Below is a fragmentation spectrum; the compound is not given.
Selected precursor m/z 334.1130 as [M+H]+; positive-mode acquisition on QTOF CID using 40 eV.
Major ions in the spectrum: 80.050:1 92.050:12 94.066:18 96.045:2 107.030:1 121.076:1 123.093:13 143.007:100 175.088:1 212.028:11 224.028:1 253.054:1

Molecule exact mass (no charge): 333.1044
Looking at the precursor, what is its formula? C17H18ClFN3O+
Assign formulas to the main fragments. 212.028 C10H8ClFNO+, 143.007 C7H5ClF+
Which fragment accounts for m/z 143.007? C7H5ClF+
Fragment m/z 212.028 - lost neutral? C7H10N2
Composition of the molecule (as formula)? C17H17ClFN3O
What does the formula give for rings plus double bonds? 10
Please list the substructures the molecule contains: lactam, secondary amine, benzene ring, pyridine, aryl fluoride, aryl chloride
Structure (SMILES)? CN1C(=O)CC(NCc2ccc(F)cc2Cl)C1c1cccnc1
